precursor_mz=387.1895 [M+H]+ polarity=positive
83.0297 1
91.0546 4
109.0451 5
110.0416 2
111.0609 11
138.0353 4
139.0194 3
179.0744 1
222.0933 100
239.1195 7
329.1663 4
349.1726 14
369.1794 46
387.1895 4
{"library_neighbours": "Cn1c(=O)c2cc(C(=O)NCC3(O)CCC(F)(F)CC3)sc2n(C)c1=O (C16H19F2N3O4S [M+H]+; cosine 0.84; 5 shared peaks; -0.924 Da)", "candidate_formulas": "C19H25F3N2O3 (+1.3 ppm), C22H27FN2OS (-1.5 ppm), C17H24F6N2O (+7.6 ppm); 86 CHNOPSFCl formulas within 10 ppm", "formula": "C19H25F3N2O3", "smiles": "Fc1ccc(NC(=O)C(C)(C)C)cc1C(=O)NCC1(O)CCC(F)(F)CC1", "instrument": "Bruker timsTOF Pro 2", "collision_energy": "stepped 20/40/60 eV", "ccs": "200.1"}
